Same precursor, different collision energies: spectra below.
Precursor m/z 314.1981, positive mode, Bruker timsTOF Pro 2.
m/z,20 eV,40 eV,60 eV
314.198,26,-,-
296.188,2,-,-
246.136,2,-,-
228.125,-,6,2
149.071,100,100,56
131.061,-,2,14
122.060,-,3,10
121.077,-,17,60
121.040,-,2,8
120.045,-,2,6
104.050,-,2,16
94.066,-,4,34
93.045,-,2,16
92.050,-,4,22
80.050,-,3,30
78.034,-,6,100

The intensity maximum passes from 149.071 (C8H9N2O+) at low energy to 78.034 (C5H4N+) at high energy.
Adduct: [M+H]+
Formula: C17H23N5O
Smiles: Cc1c(NC(=O)c2cccnc2N(C)C)cnn1C1CCCC1
